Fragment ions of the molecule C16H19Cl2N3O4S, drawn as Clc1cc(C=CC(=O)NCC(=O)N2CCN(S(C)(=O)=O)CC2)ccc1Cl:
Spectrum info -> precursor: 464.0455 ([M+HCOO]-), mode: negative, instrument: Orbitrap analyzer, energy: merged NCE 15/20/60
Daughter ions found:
[418.039, 100]
[374.996, 2]
[346.062, 3]
[340.060, 2]
[253.977, 18]
[177.030, 12]
[176.022, 4]
[163.054, 17]
[140.082, 2]
[97.040, 4]
[93.996, 22]
[78.985, 3]
[44.998, 5]
